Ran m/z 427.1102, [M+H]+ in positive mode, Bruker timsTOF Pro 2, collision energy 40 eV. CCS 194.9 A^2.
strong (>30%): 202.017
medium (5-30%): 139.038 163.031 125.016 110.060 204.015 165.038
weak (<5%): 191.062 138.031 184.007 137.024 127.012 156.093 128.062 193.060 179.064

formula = C19H23ClN2O5S
smiles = Cc1oc(C)c(S(N)(=O)=O)c1C(=O)NCC1(c2cccc(Cl)c2)CCOCC1
